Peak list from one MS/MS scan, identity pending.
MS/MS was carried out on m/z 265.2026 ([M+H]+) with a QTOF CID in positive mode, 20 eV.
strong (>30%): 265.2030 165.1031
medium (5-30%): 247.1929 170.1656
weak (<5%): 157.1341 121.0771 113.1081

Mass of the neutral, [M+H]+ basis: 265.2026 - 1.0073 = 264.1953 Da
Candidates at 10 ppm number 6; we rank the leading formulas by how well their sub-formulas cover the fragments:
C14H24N4O +1.2 ppm, 100%
C11H25FN4O2 -3.1 ppm, 16%
C12H29N2O2P -5.1 ppm, 12%
C14H24N4O accounts for the largest share of fragment intensity and is selected (+1.2 ppm, RDBE 5).
Annotated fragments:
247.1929 C14H23N4+, loss of water (H2O)
170.1656 C9H20N3+, loss of C5H5NO
165.1031 C9H13N2O+, loss of C5H12N2
157.1341 C8H17N2O+, loss of C6H8N2
Assigned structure CN1CCN(CC(O)CN(C)c2ccccn2)CC1; molecular formula C14H24N4O.
